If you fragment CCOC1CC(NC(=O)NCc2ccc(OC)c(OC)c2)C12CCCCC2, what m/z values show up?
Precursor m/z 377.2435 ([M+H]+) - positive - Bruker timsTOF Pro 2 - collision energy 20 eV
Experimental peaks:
dominant (above 30% of base peak): [151.076 184.170 377.244]
intermediate (5-30%): [121.102 138.128 167.144 239.176]
minor (below 5%): [85.066 136.076]
Ion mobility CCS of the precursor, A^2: 189.9
